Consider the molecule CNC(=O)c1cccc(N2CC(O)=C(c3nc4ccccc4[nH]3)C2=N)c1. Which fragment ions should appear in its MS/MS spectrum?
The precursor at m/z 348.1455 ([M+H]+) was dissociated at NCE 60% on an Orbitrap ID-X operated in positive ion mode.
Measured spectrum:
Mass | Relative
---: | ---:
348.145 | 14.1
289.108 | 71.0
272.082 | 13.1
261.113 | 60.6
246.102 | 19.9
244.087 | 22.4
199.074 | 13.8
198.066 | 33.9
184.051 | 20.7
171.055 | 9.6
170.071 | 100.0
163.087 | 24.0
159.055 | 15.1
158.071 | 54.2
156.056 | 34.8
145.076 | 61.5
143.060 | 58.6
131.060 | 9.7
106.065 | 13.5
94.065 | 11.9
